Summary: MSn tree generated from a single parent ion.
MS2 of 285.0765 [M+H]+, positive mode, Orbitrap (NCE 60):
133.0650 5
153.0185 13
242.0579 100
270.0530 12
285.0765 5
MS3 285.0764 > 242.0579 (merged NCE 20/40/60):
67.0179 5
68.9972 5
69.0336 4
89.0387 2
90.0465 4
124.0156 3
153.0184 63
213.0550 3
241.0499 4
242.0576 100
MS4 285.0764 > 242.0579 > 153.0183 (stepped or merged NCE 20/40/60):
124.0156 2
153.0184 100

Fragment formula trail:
C16H13O5+ -(C2H3O)-> C14H10O4+
FORMULA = C16H12O5
NP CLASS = Shikimates and Phenylpropanoids / Flavonoids / Flavones
NAME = acacetin
SMILES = COc1ccc(-c2cc(=O)c3c(O)cc(O)cc3o2)cc1
